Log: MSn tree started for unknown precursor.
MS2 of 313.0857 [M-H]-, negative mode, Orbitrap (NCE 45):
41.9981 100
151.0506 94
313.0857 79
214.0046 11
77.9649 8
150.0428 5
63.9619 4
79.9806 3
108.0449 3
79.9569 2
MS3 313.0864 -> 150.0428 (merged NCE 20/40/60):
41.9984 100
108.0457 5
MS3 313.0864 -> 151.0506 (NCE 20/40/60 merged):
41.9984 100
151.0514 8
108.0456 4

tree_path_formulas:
C13H17N2O5S- -(C6H11O3S)-> C7H6N2O2-
C13H17N2O5S- -(C6H10O3S)-> C7H7N2O2-
Formula	C13H18N2O5S
Smiles	Cn1cc(C(=O)NS(=O)(=O)CC2CCCCO2)ccc1=O
